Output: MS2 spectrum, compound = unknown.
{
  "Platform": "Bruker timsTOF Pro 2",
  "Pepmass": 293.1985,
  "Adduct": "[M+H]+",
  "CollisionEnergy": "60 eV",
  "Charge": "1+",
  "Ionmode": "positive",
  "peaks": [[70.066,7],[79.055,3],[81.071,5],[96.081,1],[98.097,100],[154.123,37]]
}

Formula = C15H24N4O2
Name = N-{1-[(1-propanoylpiperidin-2-yl)methyl]-1H-pyrazol-4-yl}propanamide
Smiles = C1CCCN(C(=O)CC)C1Cn1cc(NC(=O)CC)cn1
